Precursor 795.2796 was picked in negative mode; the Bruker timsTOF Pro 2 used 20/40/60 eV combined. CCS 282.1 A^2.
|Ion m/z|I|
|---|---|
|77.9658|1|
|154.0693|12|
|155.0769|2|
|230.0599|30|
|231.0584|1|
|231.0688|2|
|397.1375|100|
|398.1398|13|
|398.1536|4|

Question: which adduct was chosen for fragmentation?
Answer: [2M-H]-
Question: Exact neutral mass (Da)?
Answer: 398.1446
Question: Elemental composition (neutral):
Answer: C17H26N4O3S2
Question: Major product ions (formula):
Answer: 397.1375 C17H25N4O3S2-, 230.0599 C8H12N3O3S-
Question: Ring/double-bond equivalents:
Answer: 7
Question: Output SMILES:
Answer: CC(C)(C)c1csc(CCNS(=O)(=O)c2cnn(C3CCOCC3)c2)n1
